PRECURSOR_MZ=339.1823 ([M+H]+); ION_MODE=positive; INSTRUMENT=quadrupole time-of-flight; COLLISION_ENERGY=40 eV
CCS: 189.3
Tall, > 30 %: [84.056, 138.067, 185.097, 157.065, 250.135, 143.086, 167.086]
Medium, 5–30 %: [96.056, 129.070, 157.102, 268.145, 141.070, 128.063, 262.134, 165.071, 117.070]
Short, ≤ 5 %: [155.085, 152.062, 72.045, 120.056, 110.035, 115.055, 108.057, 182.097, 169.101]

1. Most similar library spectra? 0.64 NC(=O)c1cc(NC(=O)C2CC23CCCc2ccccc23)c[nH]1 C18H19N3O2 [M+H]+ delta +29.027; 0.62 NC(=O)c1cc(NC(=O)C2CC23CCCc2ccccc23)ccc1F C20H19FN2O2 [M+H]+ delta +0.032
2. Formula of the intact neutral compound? C19H22N4O2
3. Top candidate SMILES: n1c(NC(=O)C2CC23CCCc2ccccc23)ccn1CCC(N)=O
